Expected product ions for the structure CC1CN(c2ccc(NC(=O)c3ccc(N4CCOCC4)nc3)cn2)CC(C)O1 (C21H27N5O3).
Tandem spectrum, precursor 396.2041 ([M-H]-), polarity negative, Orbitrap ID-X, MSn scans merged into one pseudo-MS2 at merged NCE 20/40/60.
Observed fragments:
396.2038/100,94.0296/74,135.0198/11,76.0188/11,322.1308/7,310.1309/7,41.9982/6,41.0031/5,
133.0767/4,86.0606/4,119.0609/4,163.0871/3,158.0357/3,174.0667/2,68.0500/2,66.0348/2
